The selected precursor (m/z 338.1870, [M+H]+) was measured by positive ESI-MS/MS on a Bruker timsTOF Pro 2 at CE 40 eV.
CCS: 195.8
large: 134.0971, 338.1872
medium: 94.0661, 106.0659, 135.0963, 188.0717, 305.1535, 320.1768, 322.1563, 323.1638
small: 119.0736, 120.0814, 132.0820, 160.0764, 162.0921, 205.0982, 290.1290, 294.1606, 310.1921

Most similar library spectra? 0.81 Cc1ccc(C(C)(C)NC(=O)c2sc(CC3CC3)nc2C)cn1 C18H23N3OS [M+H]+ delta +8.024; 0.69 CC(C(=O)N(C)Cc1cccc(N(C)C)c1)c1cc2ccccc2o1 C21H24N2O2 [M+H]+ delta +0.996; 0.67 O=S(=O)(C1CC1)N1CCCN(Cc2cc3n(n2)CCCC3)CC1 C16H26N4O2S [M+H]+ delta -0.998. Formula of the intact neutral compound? C20H23N3O2. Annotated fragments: 323.1638 C19H21N3O2+; 322.1563 C19H20N3O2+; 320.1768 C20H22N3O+; 305.1535 C19H19N3O+; 205.0982 C11H13N2O2+; 188.0717 C11H10NO2+; 134.0971 C9H12N+; 94.0661 C6H8N+. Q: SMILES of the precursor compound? Cc1ccc(C(C)(C)NC(=O)c2ccc3c(c2)C(C)(C)C(=O)N3)cn1.
